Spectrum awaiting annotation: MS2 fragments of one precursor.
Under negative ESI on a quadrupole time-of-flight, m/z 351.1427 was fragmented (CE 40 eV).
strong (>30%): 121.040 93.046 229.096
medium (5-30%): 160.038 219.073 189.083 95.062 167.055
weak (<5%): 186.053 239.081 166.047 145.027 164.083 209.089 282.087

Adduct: [M-H]-
Formula: C17H19F3N4O
Smiles: Cc1cc(CC(=O)N2CCN(c3ccc(C(F)(F)F)cc3)CC2)n[nH]1
